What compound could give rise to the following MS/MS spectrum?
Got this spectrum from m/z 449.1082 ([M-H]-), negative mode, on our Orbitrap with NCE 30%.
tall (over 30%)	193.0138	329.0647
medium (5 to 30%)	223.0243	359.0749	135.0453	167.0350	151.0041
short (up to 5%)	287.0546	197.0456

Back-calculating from [M-H]-, 449.1082 + 1.0073 yields a neutral mass of 450.1155 Da.
Against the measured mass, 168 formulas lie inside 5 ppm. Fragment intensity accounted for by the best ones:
C16H23ClN4O9 +0.3 ppm, 100%
C15H23N4O10P +0.7 ppm, 100%
C20H17F3N4O5 +0.8 ppm, 100%
C21H22O11 -1.6 ppm, 100%
Fragment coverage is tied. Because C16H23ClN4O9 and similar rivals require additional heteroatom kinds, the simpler C21H22O11 is chosen (-1.6 ppm; RDBE 11).
My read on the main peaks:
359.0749 C18H15O8-, loss of C3H6O3
329.0647 C17H13O7-, loss of C4H8O4
223.0243 C10H7O6-, loss of C11H14O5
193.0138 C9H5O5-, loss of C12H16O6
167.0350 C8H7O4-, loss of C13H14O7
151.0041 C7H3O4-, loss of C14H18O7
135.0453 C8H7O2-, loss of C13H14O9
Bond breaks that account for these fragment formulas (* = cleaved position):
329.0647 *C(O)C(*)c1c(O)cc2c(c1O)C(=O)CC(c1ccc(O)c(O)c1)O2
135.0453 *CC(*)c1ccc(O)c(O)c1
Match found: C21H22O11 / O=C1CC(c2ccc(O)c(O)c2)Oc2cc(O)c(C3OC(CO)C(O)C(O)C3O)c(O)c21
Natural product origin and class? Shikimates and Phenylpropanoids; Flavonoids
